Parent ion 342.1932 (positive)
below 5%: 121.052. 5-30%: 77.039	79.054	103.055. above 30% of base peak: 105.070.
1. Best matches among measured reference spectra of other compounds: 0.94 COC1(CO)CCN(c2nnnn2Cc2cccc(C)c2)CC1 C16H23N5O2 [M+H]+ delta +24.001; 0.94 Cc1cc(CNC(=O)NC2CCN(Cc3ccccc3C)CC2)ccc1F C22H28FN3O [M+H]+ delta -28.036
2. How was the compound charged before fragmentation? [M+H]+
3. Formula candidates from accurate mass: C18H23N5O2 (+2.2 ppm), C10H27N7O4S (+4.1 ppm), C11H28FN7S2 (+8.1 ppm), C13H21F2N9 (-8.4 ppm); 32 CHNOPSFCl formulas within 10 ppm
4. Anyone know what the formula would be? C18H23N5O2
5. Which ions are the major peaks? 105.070 C8H9+, 79.054 C6H7+, 77.039 C6H5+
6. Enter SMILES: CC(C)n1cc(C#N)c(NC(=O)N(CCO)Cc2ccc(C)cc2)n1
7. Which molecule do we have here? 3-[4-cyano-1-(propan-2-yl)-1H-pyrazol-3-yl]-1-(2-hydroxyethyl)-1-[(4-methylphenyl)methyl]urea
8. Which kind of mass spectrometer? Bruker timsTOF Pro 2
9. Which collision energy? 60 eV
10. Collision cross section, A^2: 187.9
